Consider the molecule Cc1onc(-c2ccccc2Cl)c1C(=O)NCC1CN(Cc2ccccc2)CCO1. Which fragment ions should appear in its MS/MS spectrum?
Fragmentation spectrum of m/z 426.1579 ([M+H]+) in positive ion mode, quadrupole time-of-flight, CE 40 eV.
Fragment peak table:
91.054   100 "C7H7+"; 98.060   5 "C5H8NO+"; 178.006   36 "C9H5ClNO+"; 190.123   8 "C12H16NO+"; 220.017   2 "C11H7ClNO2+"
Ion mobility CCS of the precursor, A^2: 196.9
